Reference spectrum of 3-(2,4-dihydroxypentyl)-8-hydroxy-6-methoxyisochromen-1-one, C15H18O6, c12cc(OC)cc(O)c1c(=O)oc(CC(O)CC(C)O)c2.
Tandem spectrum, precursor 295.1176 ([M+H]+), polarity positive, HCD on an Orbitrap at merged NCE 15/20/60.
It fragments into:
{"masses": [135.044,149.060,161.060,177.055,179.034,191.034,203.107,205.050,207.066,215.107,219.066,231.102,233.081,235.061,259.097,277.108], "heights": [48,28,9,32,8,11,25,23,14,19,8,50,15,53,100,69]}
